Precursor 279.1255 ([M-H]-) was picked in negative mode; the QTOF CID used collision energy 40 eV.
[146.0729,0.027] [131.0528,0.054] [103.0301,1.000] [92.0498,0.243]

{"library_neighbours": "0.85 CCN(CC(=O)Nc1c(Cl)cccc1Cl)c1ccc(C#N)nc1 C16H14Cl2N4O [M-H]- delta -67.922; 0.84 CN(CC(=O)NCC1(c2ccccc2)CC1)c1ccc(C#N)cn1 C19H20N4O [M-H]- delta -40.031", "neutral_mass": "280.1324", "candidate_formulas": "C16H16N4O (+1.3 ppm), C12H21FO6 (+2.0 ppm), C13H17FN4O2 (-2.8 ppm), C11H22FN2O3P (-8.7 ppm); 20 CHNOPSFCl formulas within 10 ppm", "formula": "C16H16N4O", "smiles": "CC(CNc1ccccc1)NC(=O)c1ccc(C#N)cn1"}
